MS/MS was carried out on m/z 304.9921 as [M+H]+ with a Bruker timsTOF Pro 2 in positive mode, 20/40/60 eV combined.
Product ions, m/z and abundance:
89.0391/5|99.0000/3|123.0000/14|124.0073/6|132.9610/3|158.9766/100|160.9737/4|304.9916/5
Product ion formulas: 158.9766 C7H5Cl2+, 124.0073 C7H5Cl+, 123.0000 C7H4Cl+, 89.0391 C7H5+. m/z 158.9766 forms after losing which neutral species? C4H6N2O2S. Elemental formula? C11H10Cl2N2O2S. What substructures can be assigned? sulfone; benzene ring; imidazole; aryl chloride. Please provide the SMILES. CS(=O)(=O)c1nccn1Cc1cccc(Cl)c1Cl. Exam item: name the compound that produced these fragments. 1-[(2,3-dichlorophenyl)methyl]-2-methanesulfonyl-1H-imidazole.
